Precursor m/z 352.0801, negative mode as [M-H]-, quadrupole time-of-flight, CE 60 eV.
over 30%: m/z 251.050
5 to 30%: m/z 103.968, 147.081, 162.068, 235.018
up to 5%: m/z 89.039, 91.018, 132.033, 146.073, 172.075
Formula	C15H19N3O3S2
Groups	sulfonamide; benzene ring
Smiles	CC(C)c1nnc(NS(=O)(=O)c2cccc3c2OC(C)(C)C3)s1
